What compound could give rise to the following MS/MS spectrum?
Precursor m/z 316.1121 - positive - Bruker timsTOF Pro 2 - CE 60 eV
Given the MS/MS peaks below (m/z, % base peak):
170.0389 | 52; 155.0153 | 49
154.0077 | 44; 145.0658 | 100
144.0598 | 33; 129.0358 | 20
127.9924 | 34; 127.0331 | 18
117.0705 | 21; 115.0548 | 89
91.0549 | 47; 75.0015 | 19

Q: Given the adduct [M+H]+, what is the neutral mass? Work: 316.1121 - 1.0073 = 315.1048 Da.
formula_candidates=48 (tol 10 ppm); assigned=C16H17N3O2S; error=+2.1 ppm; rdbe=10
Which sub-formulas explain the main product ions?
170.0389 C6H8N3OS+, loss of C10H10O
154.0077 C5H4N3OS+, loss of C11H14O
145.0658 C10H9O+, loss of C6H9N3OS
144.0598 C5H10N3S+, loss of C11H8O2
127.9924 C3H2N3OS+, loss of C13H16O
127.0331 C5H7N2S+, loss of C11H11NO2
117.0705 C9H9+, loss of C7H9N3O2S
115.0548 C9H7+, loss of C7H11N3O2S
91.0549 C7H7+, loss of C9H11N3O2S
Match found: C16H17N3O2S / Cc1ccc2occ(CC(=O)Nc3nnc(C(C)C)s3)c2c1
